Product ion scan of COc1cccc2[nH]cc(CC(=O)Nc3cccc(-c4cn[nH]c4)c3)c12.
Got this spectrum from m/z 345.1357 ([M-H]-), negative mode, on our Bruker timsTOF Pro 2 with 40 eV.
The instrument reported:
strong (>30%): 145.054 184.052 [C10H6N3O-]
medium (5-30%): 144.045 [C9H6NO-] 158.073 [C9H8N3-] 160.077 [C10H10NO-]
weak (<5%): 131.061
